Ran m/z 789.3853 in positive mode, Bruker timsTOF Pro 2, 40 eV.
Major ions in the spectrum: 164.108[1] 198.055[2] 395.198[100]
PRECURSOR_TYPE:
[2M+H]+
Formula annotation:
C23H26N2O4
Groups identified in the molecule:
ester; amide; methoxy; benzene ring; pyridine; piperidine
Assigned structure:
COC(=O)C1CCC2CN(C(=O)c3ccc(Oc4cccnc4)cc3)CCC2C1
